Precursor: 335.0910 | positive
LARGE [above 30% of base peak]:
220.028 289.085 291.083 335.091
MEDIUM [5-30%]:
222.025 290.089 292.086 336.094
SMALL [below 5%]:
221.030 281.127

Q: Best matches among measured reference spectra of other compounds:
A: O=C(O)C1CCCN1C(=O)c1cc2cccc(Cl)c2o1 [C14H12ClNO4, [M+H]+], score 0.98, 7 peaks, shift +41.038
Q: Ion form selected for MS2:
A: [M+H]+
Q: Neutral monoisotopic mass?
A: 334.0833
Q: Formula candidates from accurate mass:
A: C15H15ClN4O3 (+1.4 ppm), C12H22Cl2F2N2S (-3.5 ppm), C9H17ClF2N4O5 (-5.5 ppm), C9H15F4N4O3P (+5.8 ppm), C10H12F6N4O2 (-8.1 ppm); 99 CHNOPSFCl formulas within 10 ppm
Q: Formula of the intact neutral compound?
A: C15H15ClN4O3
Q: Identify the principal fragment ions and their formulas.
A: 289.085 C14H14ClN4O+, 220.028 C10H7ClN3O+
Q: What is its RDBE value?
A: 10
Q: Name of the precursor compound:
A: 1-[1-(4-chlorophenyl)-5-methyl-1H-1,2,4-triazole-3-carbonyl]pyrrolidine-2-carboxylic acid
Q: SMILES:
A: Cc1nc(C(=O)N2CCCC2C(=O)O)nn1-c1ccc(Cl)cc1
Q: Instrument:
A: Bruker timsTOF Pro 2
Q: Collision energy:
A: 20 eV
Q: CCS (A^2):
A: 176.6
